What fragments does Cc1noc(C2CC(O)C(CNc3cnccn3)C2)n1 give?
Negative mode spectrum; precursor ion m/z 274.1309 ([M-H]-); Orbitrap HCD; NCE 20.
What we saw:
41.998 8
94.041 61
111.056 3
138.056 3
139.051 6
149.072 3
161.072 6
179.082 25
187.099 4
274.131 100
